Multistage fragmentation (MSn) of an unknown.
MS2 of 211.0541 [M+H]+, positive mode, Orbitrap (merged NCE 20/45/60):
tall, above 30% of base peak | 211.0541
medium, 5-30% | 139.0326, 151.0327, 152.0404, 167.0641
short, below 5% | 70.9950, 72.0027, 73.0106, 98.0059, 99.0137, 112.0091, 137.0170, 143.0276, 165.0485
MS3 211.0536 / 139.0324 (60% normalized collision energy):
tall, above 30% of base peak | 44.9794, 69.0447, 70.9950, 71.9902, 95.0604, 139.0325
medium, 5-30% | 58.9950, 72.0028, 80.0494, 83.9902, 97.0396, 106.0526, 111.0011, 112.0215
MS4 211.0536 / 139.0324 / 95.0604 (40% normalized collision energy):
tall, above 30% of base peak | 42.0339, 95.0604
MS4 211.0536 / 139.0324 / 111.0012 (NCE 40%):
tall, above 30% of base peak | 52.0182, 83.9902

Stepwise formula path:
C9H11N2O2S+, minus C3H4O2 gives C6H7N2S+, minus CS gives C5H7N2+
C9H11N2O2S+, minus C3H4O2 gives C6H7N2S+, minus C2H4 gives C4H3N2S+
{"formula": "C9H10N2O2S", "smiles": "Cc1cn2c(C(=O)O)c(CC)nc2s1"}
